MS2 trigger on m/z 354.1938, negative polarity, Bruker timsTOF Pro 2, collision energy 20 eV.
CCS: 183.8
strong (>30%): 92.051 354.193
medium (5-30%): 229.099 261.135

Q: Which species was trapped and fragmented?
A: [M-H]-
Q: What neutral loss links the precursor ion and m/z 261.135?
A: C6H7N
Q: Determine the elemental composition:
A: C19H25N5O2
Q: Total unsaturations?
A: 10
Q: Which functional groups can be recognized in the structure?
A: amide, urea, benzene ring, piperidine, pyrazole
Q: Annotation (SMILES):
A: C1CC(C(=O)N(C)Cc2cnn(C)c2)CN(C(=O)Nc2ccccc2)C1
